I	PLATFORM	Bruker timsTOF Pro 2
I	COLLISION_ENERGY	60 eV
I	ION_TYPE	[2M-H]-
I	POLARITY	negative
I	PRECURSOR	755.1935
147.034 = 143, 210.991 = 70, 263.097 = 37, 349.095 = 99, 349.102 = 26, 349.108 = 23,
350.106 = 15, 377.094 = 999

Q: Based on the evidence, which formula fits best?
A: C16H18N4O5S
Q: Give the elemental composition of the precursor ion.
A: C32H35N8O10S2-
Q: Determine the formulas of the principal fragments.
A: 263.097 C12H15N4OS-
Q: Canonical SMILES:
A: Cn1cc(C2CN(S(=O)(=O)c3ccc4c(c3)NC(=O)CO4)CCO2)cn1
